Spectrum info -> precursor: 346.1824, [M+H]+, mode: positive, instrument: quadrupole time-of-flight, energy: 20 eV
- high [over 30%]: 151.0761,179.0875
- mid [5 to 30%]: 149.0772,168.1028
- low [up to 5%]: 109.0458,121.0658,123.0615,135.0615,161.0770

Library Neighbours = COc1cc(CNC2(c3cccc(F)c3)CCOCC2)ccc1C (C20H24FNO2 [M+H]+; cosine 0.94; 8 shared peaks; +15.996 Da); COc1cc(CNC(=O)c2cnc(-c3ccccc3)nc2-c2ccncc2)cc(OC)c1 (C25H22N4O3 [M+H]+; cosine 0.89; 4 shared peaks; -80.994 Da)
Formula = C20H24FNO3
Precursor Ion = C20H25FNO3+
Rdbe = 9
Smiles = COc1ccc(OC)c(CNC2(c3ccc(F)cc3)CCOCC2)c1
Name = N-[(2,5-dimethoxyphenyl)methyl]-4-(4-fluorophenyl)oxan-4-amine
